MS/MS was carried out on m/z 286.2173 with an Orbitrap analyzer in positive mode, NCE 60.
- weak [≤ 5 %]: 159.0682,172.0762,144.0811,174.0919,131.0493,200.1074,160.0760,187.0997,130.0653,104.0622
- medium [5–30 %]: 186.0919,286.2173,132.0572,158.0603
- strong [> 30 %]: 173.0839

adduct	[M+H]+
neutral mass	285.2093
fragments	186.0919 C12H12NO+; 173.0839 C11H11NO+; 158.0603 C10H8NO+
formula	C19H27NO
rdbe	7
smiles	CCCCCCCCCc1cc(=O)c2ccccc2n1C
name	1-Methyl-2-nonylquinolin-4(1H)-one
